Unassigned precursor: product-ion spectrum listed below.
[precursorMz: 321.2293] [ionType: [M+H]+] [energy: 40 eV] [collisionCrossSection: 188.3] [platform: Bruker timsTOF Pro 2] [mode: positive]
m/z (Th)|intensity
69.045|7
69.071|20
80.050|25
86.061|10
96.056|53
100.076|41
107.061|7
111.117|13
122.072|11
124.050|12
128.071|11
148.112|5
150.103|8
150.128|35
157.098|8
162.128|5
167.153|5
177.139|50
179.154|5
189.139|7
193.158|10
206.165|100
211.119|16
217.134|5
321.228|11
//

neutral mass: 320.2212
precursor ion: C17H29N4O2+
fragments: 206.165 C12H20N3+, 177.139 C11H17N2+, 96.056 C4H6N3+
diagnostic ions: 100.076 = methylene-morpholinium
formula: C17H28N4O2
rdbe: 6
groups: amide; aniline nitrogen; morpholine; pyrazole
smiles: CC1CCCC(Nc2cnn(CC(=O)N3CCOCC3)c2)C1C
